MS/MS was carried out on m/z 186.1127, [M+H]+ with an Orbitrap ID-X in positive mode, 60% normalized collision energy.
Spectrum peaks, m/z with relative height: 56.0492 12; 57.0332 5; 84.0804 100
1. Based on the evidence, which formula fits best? C9H15NO3
2. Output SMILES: CCC(=O)N1CCCCC1C(=O)O
